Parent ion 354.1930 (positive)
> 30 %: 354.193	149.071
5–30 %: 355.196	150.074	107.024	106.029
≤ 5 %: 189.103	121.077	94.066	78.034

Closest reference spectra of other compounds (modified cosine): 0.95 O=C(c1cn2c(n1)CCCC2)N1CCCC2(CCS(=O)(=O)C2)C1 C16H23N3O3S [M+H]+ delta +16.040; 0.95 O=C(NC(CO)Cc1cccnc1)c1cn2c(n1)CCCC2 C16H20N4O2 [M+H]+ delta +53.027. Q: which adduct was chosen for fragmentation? [M+H]+. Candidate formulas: C10H25FN9O2P (+1.2 ppm), C19H23N5O2 (+1.6 ppm), C18H28ClN3O2 (-3.6 ppm), C15H29ClFN3O3 (-6.9 ppm), C16H33ClNO3P (-8.3 ppm); 35 CHNOPSFCl formulas within 10 ppm. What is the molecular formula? C19H23N5O2. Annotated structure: O=C(NC1CCN(C(=O)c2ccncc2)CC1)c1cn2c(n1)CCCC2. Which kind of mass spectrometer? Bruker timsTOF Pro 2. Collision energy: 20/40/60 eV combined. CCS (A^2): 185.6.
